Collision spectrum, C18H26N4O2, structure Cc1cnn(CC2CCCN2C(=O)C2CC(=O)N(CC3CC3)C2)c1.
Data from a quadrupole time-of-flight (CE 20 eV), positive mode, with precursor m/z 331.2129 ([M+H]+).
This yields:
70.065 (6), 91.053 (2), 120.056 (4), 138.092 (100), 146.070 (8), 163.099 (7), 166.087 (67), 168.091 (3), 173.133 (16), 216.175 (12), 248.131 (2), 248.138 (6), 248.144 (2), 249.160 (21), 268.098 (2), 331.213 (22)
Collision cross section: 187.1
